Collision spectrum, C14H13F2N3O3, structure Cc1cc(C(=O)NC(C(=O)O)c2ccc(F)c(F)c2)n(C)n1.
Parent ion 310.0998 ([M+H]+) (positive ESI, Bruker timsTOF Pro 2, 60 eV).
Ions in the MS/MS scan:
81.0450:311 97.0766:431 113.0205:999 115.0358:320 123.0558:419 127.0365:215 140.0316:512 168.0263:518
Ion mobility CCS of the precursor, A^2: 175.1
